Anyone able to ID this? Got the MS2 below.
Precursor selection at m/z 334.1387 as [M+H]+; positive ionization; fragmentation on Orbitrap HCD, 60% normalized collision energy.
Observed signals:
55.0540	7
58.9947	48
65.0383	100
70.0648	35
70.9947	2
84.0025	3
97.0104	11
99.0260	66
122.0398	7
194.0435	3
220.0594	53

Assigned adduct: [M+H]+. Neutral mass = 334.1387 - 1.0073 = 333.1314 Da.
Entry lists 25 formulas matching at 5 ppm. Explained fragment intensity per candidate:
C17H20FN3OS +0.9 ppm, 100%
C14H21F2N3O2S -2.5 ppm, 84%
C15H25FNO2PS -4.0 ppm, 84%
Highest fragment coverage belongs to C17H20FN3OS, which deviates by +0.9 ppm and has RDBE 9.
Peak-by-peak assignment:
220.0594 C12H11FNS+, loss of C5H10N2O
70.0648 C4H8N+, loss of C13H13FN2OS; pyrrolinium (proline/pyrrolidine immonium)
65.0383 C5H5+, loss of C12H16FN3OS
55.0540 C4H7+, loss of C13H14FN3OS
Annotation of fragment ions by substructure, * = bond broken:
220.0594 *C(C)c1sc(-c2ccc(F)cc2)nc1C
70.0648 *C1CCCN1
The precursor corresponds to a C17H20FN3OS species with structure Cc1nc(-c2ccc(F)cc2)sc1C(C)NC(=O)C1CCCN1.
